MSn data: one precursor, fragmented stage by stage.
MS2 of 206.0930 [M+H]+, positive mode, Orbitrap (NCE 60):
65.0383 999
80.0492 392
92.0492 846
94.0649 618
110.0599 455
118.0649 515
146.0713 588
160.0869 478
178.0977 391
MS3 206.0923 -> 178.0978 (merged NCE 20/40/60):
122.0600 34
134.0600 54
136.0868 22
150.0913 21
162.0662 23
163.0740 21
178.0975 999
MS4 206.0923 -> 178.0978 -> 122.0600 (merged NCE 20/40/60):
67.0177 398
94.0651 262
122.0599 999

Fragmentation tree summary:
C10H12N3O2+ -(CO)-> C9H12N3O+ -(C2H4N2)-> C7H8NO+
What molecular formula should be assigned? C10H11N3O2
Structure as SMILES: Cc1cc(C(=O)O)c2c(C)nn(C)c2n1
